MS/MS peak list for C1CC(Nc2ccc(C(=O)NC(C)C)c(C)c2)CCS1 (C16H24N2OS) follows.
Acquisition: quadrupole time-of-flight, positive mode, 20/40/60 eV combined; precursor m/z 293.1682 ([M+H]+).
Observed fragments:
67.0543  0.073 / 79.0543  0.042
93.0574  0.077 / 101.0421  0.304
106.0652  0.188 / 108.0810  0.223
134.0605  0.286 / 193.1342  0.144
208.1161  0.096 / 234.0952  0.762
236.0924  0.055 / 293.1685  1.000
Ion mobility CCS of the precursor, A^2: 179.0
